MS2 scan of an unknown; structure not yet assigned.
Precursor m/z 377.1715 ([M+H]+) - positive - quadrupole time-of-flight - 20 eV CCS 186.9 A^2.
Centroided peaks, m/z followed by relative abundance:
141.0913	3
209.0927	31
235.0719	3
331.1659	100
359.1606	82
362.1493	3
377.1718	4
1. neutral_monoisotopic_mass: 376.1634
2. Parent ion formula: C19H25N2O6+
3. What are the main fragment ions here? 359.1606 C19H23N2O5+, 331.1659 C18H23N2O4+, 209.0927 C10H13N2O3+
4. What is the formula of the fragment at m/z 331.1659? C18H23N2O4+
5. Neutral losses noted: H2O (water) to 359.1606; CH2O2 (formic acid (or H2O + CO)) to 331.1659
6. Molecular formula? C19H24N2O6
7. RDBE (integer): 9
8. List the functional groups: carboxylic acid, amide, methoxy, carbamate, benzene ring
9. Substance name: 1-({[3-methoxy-4-(2-oxo-1,3-oxazolidin-3-yl)phenyl]carbamoyl}methyl)cyclohexane-1-carboxylic acid
10. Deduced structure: COc1cc(NC(=O)CC2(C(=O)O)CCCCC2)ccc1N1CCOC1=O
